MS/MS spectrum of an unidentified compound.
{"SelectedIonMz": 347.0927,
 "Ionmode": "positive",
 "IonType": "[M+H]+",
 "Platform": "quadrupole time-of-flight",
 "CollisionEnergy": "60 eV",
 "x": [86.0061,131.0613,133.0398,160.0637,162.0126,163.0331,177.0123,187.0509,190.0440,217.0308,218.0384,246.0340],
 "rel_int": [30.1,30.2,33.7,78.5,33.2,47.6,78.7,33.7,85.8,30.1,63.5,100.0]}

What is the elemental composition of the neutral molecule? C14H14N6O3S. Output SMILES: c1(SCCn2cncn2)nc2nc(C)cc(C(=O)OC)c2c(=O)[nH]1.
